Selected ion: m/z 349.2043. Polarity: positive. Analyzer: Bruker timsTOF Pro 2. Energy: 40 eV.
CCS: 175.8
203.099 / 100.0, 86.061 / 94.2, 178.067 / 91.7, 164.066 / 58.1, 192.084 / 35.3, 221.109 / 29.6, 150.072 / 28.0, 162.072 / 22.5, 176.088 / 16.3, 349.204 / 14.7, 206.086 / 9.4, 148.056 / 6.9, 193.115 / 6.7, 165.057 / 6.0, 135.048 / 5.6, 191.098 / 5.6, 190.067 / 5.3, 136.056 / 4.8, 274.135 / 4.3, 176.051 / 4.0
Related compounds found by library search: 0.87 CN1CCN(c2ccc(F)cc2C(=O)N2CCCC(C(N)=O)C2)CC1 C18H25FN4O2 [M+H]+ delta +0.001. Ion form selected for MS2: [M+H]+. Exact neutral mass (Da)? 348.1962. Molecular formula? C18H25FN4O2. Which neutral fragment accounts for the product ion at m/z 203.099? C6H14N2O2. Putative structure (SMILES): c1(C(=O)NCCC2CCC(=O)N2)cc(F)ccc1N1CCN(C)CC1.
